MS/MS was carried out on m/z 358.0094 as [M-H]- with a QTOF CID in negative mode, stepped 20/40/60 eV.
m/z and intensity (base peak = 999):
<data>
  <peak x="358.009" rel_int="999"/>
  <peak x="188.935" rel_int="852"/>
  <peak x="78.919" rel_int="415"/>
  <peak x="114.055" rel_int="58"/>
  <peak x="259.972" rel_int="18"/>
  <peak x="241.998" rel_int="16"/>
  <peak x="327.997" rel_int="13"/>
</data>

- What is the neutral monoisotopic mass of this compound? 359.0168
- Which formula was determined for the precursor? C14H14BrFNO4-
- Which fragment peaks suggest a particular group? 78.919 = bromide
- Deduce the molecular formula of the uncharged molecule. C14H15BrFNO4
- How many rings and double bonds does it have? 7
- Which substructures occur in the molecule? carboxylic acid; amide; benzene ring; pyrrolidine; aryl fluoride; aryl bromide
- Predicted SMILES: Brc1cc(F)ccc1OC(C)C(=O)N1CCC(C(=O)O)C1
